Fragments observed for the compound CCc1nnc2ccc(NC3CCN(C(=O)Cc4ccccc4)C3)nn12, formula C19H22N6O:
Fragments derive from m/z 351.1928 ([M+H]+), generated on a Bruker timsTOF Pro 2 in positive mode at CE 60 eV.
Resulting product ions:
over 30% | 91.054; 164.094
5 to 30% | 70.065; 106.065; 149.083; 188.109; 190.109
up to 5% | 68.050; 95.049; 96.045; 107.061; 118.042; 147.067; 149.070; 176.092; 188.093
Ion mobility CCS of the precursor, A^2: 180.9
